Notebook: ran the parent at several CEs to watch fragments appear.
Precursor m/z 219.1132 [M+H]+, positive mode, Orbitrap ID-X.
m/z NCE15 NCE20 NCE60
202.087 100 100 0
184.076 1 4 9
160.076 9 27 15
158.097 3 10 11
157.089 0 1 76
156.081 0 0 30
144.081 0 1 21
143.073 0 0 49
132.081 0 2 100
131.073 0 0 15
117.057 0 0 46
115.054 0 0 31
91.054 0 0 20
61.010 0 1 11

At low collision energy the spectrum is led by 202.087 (C12H12NO2+); at high energy, 132.081 (C9H10N+) takes over.
- what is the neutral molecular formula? C12H14N2O2
- Which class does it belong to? Indoles and derivatives / Indolyl carboxylic acids and derivatives
- Name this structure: 1-Methyl-L-tryptophan
- Elucidated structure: Cn1cc(CC(N)C(=O)O)c2ccccc21
